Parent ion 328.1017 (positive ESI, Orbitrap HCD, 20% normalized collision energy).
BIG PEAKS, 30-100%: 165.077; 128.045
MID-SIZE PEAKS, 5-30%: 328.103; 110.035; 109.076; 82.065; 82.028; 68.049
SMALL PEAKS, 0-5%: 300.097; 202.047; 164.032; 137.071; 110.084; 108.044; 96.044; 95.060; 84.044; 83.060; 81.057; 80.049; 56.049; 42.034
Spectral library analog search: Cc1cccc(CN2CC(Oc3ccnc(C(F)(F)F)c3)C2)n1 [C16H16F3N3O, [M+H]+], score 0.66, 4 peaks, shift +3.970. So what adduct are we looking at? [M+H]+. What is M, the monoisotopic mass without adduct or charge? 327.0943. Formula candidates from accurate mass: C13H12F3N5O2 (+0.3 ppm), C9H18ClN5O6 (-0.4 ppm), C16H11F2N5O (+3.8 ppm); 29 CHNOPSFCl formulas within 5 ppm. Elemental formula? C13H12F3N5O2. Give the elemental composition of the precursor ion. C13H13F3N5O2+. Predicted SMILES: Cn1cc(C(=O)N2CC(Oc3ccnc(C(F)(F)F)c3)C2)nn1.
